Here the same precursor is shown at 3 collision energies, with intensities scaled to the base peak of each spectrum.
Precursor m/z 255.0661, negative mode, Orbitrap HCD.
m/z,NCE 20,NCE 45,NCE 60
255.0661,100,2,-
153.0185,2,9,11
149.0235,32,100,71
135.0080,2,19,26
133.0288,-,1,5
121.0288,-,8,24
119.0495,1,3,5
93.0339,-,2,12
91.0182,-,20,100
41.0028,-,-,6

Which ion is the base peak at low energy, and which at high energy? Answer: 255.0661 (C15H11O4-) and 91.0182 (C6H3O-), respectively.
ADDUCT: [M-H]-
FORMULA: C15H12O4
NP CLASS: Shikimates and Phenylpropanoids > Isoflavonoids
SMILES: O=C1c2ccc(O)cc2OCC1c1ccc(O)cc1
NAME: s-dihydrodaidzein
MAIN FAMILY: Fabaceae
